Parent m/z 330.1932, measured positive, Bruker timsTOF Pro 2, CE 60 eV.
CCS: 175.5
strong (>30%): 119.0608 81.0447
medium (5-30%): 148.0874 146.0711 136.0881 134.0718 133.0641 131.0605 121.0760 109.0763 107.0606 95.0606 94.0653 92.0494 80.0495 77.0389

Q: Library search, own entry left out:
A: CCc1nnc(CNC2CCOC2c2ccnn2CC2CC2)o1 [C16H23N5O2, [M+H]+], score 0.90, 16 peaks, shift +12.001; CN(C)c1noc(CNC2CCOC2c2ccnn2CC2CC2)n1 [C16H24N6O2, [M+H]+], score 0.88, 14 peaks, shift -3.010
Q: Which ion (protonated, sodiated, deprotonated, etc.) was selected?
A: [M+H]+
Q: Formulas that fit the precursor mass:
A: C17H23N5O2 (+2.3 ppm), C15H28N3O3P (-2.7 ppm), C17H31NOS2 (+3.7 ppm), C12H24ClN9 (+4.9 ppm), C14H24F5N3 (-9.5 ppm); 27 CHNOPSFCl formulas within 10 ppm
Q: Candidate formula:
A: C17H23N5O2
Q: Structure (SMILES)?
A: c1cc(C2OCCC2NCc2nc(C3CC3)no2)n(CC2CC2)n1
